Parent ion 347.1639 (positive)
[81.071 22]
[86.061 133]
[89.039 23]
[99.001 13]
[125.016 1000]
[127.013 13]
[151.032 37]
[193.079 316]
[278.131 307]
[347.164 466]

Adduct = [M+H]+
Formula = C18H23ClN4O
Fragments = 278.131 C16H21ClNO+; 193.079 C12H14Cl+; 125.016 C7H6Cl+
Diagnostic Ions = 125.016 = chlorobenzyl
Groups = amide, benzene ring, aryl chloride
Smiles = CN(C(=O)CCn1cncn1)C(c1ccc(Cl)cc1)C1CCCC1
Instrument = Bruker timsTOF Pro 2
Collision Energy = stepped 20/40/60 eV
Ccs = 178.8
